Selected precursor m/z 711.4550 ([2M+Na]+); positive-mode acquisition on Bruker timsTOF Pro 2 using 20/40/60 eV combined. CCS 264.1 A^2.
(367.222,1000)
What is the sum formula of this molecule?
C18H28N6O
Formula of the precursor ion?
C36H56N12NaO2+
Exercise: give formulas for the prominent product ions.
367.222 C18H28N6NaO+
Rings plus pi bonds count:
8
